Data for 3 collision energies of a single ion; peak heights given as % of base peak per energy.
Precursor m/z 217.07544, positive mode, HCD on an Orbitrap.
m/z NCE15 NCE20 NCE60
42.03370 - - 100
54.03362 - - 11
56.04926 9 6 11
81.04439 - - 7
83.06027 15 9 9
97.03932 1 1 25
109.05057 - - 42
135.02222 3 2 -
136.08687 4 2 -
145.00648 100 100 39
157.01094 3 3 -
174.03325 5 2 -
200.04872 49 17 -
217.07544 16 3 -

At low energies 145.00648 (C4H5N2O2S+) dominates the spectrum; 42.03370 (C2H4N+) does so at high energies.
ADDUCT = [M+H]+
FRAGMENTS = 200.04872 C7H10N3O2S+, 145.00648 C4H5N2O2S+, 83.06027 C4H7N2+, 56.04926 C3H6N+, 54.03362 C3H4N+, 42.03370 C2H4N+
FORMULA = C7H12N4O2S
SMILES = Cn1cc(S(=O)(=O)N2CC(N)C2)cn1
